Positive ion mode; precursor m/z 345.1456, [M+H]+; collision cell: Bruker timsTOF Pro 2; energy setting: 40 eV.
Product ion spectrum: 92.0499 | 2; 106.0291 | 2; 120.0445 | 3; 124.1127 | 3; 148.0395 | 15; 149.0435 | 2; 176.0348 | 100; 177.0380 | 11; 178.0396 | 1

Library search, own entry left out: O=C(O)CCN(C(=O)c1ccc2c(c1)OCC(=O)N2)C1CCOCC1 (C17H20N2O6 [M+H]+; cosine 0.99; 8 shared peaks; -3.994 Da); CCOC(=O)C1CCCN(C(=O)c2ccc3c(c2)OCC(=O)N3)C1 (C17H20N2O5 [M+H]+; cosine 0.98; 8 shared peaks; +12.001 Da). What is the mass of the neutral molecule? 344.1372. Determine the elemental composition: C18H20N2O5. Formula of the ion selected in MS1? C18H21N2O5+. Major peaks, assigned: 176.0348 C9H6NO3+; 148.0395 C8H6NO2+; 124.1127 C8H14N+. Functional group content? carboxylic acid, amide, lactam, benzene ring, pyrrolidine. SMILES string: O=C1COc2cc(C(=O)N3C(C(=O)O)CC4CCCCC43)ccc2N1.
